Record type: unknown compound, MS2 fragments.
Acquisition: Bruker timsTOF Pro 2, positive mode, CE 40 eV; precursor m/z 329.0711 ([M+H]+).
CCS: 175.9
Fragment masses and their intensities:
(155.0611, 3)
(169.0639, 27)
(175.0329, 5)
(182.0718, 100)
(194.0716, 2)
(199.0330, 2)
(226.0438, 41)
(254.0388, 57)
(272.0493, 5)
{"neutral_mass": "328.0630", "precursor_ion": "C15H13N4O3S+", "fragments": "272.0493 C13H10N3O2S+, 254.0388 C13H8N3OS+, 226.0438 C12H8N3S+", "formula": "C15H12N4O3S", "rdbe": "12", "groups": "ester; amide; benzene ring; pyrazole; thiazole", "smiles": "NC(=O)COC(=O)c1csc(-c2cnn(-c3ccccc3)c2)n1"}
